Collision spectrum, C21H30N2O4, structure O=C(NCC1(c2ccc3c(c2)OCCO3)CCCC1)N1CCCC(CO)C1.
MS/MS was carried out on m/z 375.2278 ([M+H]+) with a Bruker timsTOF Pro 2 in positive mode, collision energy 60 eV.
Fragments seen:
149.060:100 98.097:38 116.108:38 81.070:25 79.054:15 123.045:11 88.039:10 121.065:10
